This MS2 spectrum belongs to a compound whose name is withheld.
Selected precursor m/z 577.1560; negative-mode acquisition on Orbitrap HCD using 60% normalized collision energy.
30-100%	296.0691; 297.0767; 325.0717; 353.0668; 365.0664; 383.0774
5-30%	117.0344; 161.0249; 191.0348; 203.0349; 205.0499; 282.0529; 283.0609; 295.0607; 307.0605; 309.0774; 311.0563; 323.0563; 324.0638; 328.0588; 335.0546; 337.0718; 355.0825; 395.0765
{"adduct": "[M-H]-", "formula": "C27H30O14", "smiles": "Oc1ccc(-c2cc(=O)c3c(O)c(C4OC(C)C(O)C(O)C4O)c(O)c(C4OC(CO)C(O)C(O)C4O)c3o2)cc1", "name": "Isoviolanthin"}
